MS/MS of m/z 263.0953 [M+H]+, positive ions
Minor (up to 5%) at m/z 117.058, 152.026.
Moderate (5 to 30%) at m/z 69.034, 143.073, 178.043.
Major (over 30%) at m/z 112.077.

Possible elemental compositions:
C11H18O5S (+2.0 ppm), C14H15ClN2O (+2.8 ppm), C12H19FOS2 (+7.2 ppm); 25 CHNOPSFCl formulas within 10 ppm
Which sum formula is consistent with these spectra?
C14H15ClN2O
Molecular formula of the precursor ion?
C14H16ClN2O+
Detected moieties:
amide, benzene ring, indole, aryl chloride
Tentative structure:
O=C(NCCn1ccc2cc(Cl)ccc21)C1CC1
Which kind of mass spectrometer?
Bruker timsTOF Pro 2
Which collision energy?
40 eV
CCS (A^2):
156.5
